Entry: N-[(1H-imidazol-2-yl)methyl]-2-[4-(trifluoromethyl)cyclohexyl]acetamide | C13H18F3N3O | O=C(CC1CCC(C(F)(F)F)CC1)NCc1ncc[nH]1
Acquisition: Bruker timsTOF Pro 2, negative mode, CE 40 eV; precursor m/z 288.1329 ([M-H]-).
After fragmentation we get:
s (above 30% of base peak) at m/z 208.095 [C9H13F3NO-].
m (5-30%) at m/z 168.082 [C9H11FNO-] / 96.056 [C4H6N3-].
CCS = 171.5
